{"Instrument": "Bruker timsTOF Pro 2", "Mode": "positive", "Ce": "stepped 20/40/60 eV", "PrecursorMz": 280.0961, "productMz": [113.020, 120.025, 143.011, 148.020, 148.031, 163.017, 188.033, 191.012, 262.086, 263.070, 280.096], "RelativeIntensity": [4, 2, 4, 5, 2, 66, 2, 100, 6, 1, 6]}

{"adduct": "[M+H]+", "neutral_mass": "279.0882", "precursor_ion": "C12H14F4NO2+", "fragments": "262.086 C12H12F4NO+; 191.012 C8H3F4O+; 143.011 C7H2F3+", "neutral_losses": "H2O (water) to 262.086", "formula": "C12H13F4NO2", "rdbe": "5", "groups": "amide, alcohol, benzene ring, trifluoromethyl, aryl fluoride", "smiles": "CCC(CO)NC(=O)c1ccc(F)cc1C(F)(F)F", "name": "4-fluoro-N-(1-hydroxybutan-2-yl)-2-(trifluoromethyl)benzamide"}
